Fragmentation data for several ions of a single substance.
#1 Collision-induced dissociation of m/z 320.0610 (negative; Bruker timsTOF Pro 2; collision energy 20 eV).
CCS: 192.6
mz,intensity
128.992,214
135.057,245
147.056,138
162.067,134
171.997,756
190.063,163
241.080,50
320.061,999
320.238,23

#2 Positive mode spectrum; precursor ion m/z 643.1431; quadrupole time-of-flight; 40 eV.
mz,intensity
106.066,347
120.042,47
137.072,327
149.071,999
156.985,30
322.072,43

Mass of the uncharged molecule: 321.0683 from 320.0610 as [M-H]-, 321.0679 from 643.1431 as [2M+H]+.
From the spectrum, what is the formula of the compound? C15H13ClFN3O2
Peak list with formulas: from the [M-H]- precursor, 190.063 C9H8N3O2-, 171.997 C7H4ClFNO-, 147.056 C8H7N2O-, 135.057 C7H7N2O-, 128.992 C6H3ClF-
Please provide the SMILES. NC(=O)Nc1ccc(CNC(=O)c2ccc(F)cc2Cl)cc1
Name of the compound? N-{[4-(carbamoylamino)phenyl]methyl}-2-chloro-4-fluorobenzamide
